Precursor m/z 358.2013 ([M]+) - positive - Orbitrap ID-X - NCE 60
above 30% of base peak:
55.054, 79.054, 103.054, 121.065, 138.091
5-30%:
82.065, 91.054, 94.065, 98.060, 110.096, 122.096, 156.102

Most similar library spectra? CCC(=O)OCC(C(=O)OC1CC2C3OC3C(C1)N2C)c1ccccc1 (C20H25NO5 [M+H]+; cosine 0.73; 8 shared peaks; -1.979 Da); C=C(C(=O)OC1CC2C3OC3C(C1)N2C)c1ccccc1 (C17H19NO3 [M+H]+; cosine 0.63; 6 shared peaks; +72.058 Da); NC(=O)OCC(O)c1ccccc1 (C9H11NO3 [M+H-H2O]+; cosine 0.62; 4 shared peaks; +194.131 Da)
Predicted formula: C21H28NO4+
Fragment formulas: 138.091 C8H12NO+, 122.096 C8H12N+, 121.065 C8H9O+, 110.096 C7H12N+, 103.054 C8H7+, 98.060 C5H8NO+, 79.054 C6H7+, 55.054 C4H7+
Are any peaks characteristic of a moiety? 91.054 = benzyl/tropylium
Which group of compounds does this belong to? Beta hydroxy acids and derivatives
Assigned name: cimetropium
Please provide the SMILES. C[N+]1(CC2CC2)C2CC(OC(=O)C(CO)c3ccccc3)CC1C1OC12
